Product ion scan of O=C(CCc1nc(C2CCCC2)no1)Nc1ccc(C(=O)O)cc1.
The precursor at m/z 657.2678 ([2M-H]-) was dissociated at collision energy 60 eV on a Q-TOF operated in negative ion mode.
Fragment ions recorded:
mz 328.131 y 33.5 ann C17H18N3O4-, mz 215.044 y 12.6, mz 190.052 y 55.7 ann C10H8NO3-, mz 174.056 y 51.0 ann C10H8NO2-, mz 147.045 y 29.7 ann C9H7O2-, mz 146.062 y 100.0 ann C9H8NO-, mz 136.042 y 4.9 ann C7H6NO2-, mz 109.076 y 10.0 ann C6H9N2-, mz 103.055 y 11.8, mz 102.035 y 5.9 ann C7H4N-, mz 92.050 y 5.3 ann C6H6N-
